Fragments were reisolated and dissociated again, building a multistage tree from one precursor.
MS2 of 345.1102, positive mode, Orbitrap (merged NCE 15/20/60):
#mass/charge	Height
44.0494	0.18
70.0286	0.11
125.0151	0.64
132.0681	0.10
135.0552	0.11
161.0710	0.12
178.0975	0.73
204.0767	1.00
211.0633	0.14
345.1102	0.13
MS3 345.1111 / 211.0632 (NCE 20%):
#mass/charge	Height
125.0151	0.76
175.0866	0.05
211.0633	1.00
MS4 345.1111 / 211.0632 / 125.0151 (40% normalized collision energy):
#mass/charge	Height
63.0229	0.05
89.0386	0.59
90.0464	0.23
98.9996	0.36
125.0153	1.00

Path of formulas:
C17H18ClN4O2+, minus C7H6N2O gives C10H12ClN2O+, minus C3H6N2O gives C7H6Cl+
Which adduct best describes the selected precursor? [M+H]+
Neutral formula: C17H17ClN4O2
Structure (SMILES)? c1(-c2cnn(CCNC(=O)NCc3ccc(Cl)cc3)c2)ccoc1
